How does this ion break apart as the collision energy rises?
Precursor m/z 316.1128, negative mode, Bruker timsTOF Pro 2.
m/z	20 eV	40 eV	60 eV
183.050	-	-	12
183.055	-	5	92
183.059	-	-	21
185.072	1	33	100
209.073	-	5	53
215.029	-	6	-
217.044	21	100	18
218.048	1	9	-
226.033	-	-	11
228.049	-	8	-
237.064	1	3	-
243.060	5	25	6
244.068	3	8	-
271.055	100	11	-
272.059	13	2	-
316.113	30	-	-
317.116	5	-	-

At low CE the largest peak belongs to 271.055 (C14H11N2O2S-); by high CE, 185.072 (C11H9N2O-) is largest.
1. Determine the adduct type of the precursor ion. [M-H]-
2. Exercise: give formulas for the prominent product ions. 271.055 C14H11N2O2S-; 243.060 C13H11N2OS-; 226.033 C13H8NOS-; 217.044 C11H9N2OS-; 185.072 C11H9N2O-; 183.055 C11H7N2O-
3. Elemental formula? C16H19N3O2S
4. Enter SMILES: O=C(C(C)Sc1nc(=O)c(C)c(-c2ccccc2)[nH]1)N(C)C
